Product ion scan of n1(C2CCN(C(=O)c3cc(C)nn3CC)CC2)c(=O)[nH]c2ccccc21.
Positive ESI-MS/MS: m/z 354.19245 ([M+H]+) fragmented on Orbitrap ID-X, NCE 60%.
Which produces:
5-30%: 173.07071 [C10H9N2O+]	84.08054 [C5H10N+] | above 30% of base peak: 109.03932 [C5H5N2O+]	127.04982	137.07066 [C7H9N2O+]
